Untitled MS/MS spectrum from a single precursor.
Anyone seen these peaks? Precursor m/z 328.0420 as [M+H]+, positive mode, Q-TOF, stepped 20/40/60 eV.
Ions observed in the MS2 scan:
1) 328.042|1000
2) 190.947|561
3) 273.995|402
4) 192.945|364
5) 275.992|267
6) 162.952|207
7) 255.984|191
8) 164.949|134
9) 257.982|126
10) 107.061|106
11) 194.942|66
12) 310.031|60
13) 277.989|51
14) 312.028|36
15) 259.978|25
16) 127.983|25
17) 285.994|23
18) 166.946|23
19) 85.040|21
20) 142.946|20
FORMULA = C14H12Cl2FN3O
SMILES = O=C(Nc1nccn1CC1CC1)c1cc(F)c(Cl)cc1Cl
NAME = 2,4-dichloro-N-[1-(cyclopropylmethyl)-1H-imidazol-2-yl]-5-fluorobenzamide
